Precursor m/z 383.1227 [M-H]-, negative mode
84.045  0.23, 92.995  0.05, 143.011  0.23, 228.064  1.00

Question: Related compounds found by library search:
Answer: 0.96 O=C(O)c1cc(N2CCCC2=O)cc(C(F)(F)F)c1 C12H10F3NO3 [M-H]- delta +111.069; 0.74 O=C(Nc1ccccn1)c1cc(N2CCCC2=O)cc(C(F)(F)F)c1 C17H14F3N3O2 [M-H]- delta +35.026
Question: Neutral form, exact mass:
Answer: 384.1297
Question: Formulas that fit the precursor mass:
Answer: C18H19F3N2O4 (+0.7 ppm), C14H23F6O3P (+2.8 ppm), C10H20F4N4O7 (+8.2 ppm); 134 CHNOPSFCl formulas within 10 ppm
Question: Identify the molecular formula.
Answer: C18H19F3N2O4
Question: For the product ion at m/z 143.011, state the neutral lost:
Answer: C11H16N2O4
Question: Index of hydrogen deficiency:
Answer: 9
Question: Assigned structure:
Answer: O=C(O)C1CCCN(C(=O)c2cc(N3CCCC3=O)cc(C(F)(F)F)c2)C1
Question: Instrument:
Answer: Bruker timsTOF Pro 2
Question: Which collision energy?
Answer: 60 eV
Question: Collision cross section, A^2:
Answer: 195.3
